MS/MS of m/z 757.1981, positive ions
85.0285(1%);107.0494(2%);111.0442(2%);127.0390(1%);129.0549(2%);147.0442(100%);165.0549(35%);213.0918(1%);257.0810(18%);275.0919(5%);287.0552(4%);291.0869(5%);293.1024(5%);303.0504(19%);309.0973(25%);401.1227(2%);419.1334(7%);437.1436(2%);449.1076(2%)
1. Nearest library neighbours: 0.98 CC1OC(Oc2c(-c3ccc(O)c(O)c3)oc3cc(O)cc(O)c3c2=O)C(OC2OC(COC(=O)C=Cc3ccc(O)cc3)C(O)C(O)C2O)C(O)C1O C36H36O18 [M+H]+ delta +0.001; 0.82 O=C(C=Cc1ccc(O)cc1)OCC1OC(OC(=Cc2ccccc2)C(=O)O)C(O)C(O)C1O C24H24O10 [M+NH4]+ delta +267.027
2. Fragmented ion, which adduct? [M+H]+
3. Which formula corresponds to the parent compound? C36H36O18
4. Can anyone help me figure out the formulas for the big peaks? 309.0973 C15H17O7+; 303.0504 C15H11O7+; 257.0810 C15H13O4+; 165.0549 C9H9O3+; 147.0442 C9H7O2+
5. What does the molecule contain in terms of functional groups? ester; phenol; alcohol; glycoside; benzene ring
6. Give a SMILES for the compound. CC1OC(OCC2OC(Oc3c(-c4ccc(O)c(O)c4)oc4cc(O)cc(O)c4c3=O)C(O)C(O)C2OC(=O)C=Cc2ccc(O)cc2)C(O)C(O)C1O
7. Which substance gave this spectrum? Variabiloside E
8. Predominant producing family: Rubiaceae
9. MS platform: Orbitrap ID-X
10. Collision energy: NCE 15%
